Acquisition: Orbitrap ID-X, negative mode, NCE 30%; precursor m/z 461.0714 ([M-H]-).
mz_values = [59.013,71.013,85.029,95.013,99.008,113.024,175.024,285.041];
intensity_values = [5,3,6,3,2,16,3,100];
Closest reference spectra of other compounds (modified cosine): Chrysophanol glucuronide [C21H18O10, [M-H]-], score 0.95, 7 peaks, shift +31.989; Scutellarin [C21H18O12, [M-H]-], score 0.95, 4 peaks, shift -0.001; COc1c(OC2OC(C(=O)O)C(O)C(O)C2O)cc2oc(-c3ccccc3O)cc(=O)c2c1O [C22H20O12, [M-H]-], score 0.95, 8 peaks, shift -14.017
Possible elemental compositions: C21H18O12 (-2.5 ppm), C20H16ClF5N2O3 (+3.7 ppm), C20H25Cl2FN2OS2 (+3.8 ppm); 210 CHNOPSFCl formulas within 5 ppm
From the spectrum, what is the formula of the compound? C21H18O12
Identify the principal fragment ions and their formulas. 285.041 C15H9O6-; 113.024 C5H5O3-; 85.029 C4H5O2-
What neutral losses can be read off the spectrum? C6H8O6 (an anhydro-hexuronic acid) to 285.041
Are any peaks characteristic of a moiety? 175.024 = glucuronate minus water; 113.024 = hexuronic-acid or hexose ring fragment; 59.013 = acetate or sugar cross-ring ion
Pathway, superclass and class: Shikimates and Phenylpropanoids; Flavonoids; Flavonols
Which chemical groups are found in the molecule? carboxylic acid, phenol, alcohol, glycoside, benzene ring
SMILES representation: O=C(O)C1OC(Oc2c(-c3ccc(O)cc3)oc3cc(O)cc(O)c3c2=O)C(O)C(O)C1O
Molecule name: Kaempferol 3-O-glucuronide
